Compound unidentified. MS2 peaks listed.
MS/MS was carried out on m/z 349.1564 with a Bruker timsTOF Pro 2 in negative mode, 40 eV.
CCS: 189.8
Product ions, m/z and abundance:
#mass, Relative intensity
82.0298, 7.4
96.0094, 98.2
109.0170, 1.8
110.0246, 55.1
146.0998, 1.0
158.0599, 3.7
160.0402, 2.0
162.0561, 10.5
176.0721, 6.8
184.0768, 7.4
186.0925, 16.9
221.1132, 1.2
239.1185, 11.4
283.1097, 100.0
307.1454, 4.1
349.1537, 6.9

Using [M-H]-, the arithmetic 349.1564 + 1.0073 gives 350.1637 Da for M.
The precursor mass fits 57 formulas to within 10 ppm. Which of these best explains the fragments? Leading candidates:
C21H22N2O3 +1.8 ppm, 98%
C11H20F2N8O3 +3.0 ppm, 99%
C11H23FN8O2S -3.4 ppm, 99%
C16H23ClN6O +4.3 ppm, 99%
C15H23N6O2P +4.8 ppm, 99%
Result: C21H22N2O3 (+1.8 ppm, RDBE 12). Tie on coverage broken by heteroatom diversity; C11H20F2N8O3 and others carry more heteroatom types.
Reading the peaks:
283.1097 C16H15N2O3-, loss of C5H6
239.1185 C15H15N2O-, loss of C6H6O2
186.0925 C12H12NO-, loss of C9H9NO2
162.0561 C9H8NO2-, loss of C12H13NO
110.0246 C5H4NO2-, loss of C16H17NO
96.0094 C4H2NO2-, loss of C17H19NO
82.0298 C4H4NO-, loss of C17H17NO2
Bond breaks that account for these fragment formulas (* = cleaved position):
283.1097 *C1C(=O)N(CC(=O)Nc2cccc3c2CCCC3)C(=O)C1*
186.0925 *CC(=O)Nc1cccc2c1CCCC2
162.0561 *N1C(=O)C2C3C=CC(C3)C2C1=O
This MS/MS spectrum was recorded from O=C(CN1C(=O)C2C3C=CC(C3)C2C1=O)Nc1cccc2c1CCCC2, which has the formula C21H22N2O3.
